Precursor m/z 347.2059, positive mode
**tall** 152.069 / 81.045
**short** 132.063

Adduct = [M+H]+
Neutral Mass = 346.1980
Candidate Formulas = C18H29ClF2N2 (-0.3 ppm), C16H25F3N4O (+1.7 ppm), C15H29F3O5 (+5.5 ppm), C11H28F2N6O2S (+6.9 ppm), C11H26N10OS (-7.4 ppm); 30 CHNOPSFCl formulas within 10 ppm
Formula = C16H25F3N4O
Precursor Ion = C16H26F3N4O+
Fragments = 152.069 C6H9F3N+, 81.045 C4H5N2+
Name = 1-(5-{[(1-tert-butyl-1H-pyrazol-4-yl)methyl]amino}-2-(trifluoromethyl)piperidin-1-yl)ethan-1-one
Smiles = CC(=O)N1CC(NCc2cnn(C(C)(C)C)c2)CCC1C(F)(F)F
Instrument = Bruker timsTOF Pro 2
Collision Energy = 60 eV
Ccs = 202.5
